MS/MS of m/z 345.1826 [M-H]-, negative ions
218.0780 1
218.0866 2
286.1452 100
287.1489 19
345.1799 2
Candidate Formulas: C19H26N2O4 (+1.8 ppm), C9H27FN8O3S (-3.5 ppm), C17H31FN2S2 (-4.0 ppm), C12H23FN8O3 (+6.2 ppm); 38 CHNOPSFCl formulas within 10 ppm
Formula: C19H26N2O4
Fragments: 286.1452 C17H20NO3-
Smiles: NC(=O)CC1(O)CCCN(C(=O)c2cccc(OC3CCCC3)c2)C1
Name: 2-{1-[3-(cyclopentyloxy)benzoyl]-3-hydroxypiperidin-3-yl}acetamide
Instrument: Bruker timsTOF Pro 2
Collision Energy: 20 eV
Ccs: 183.3
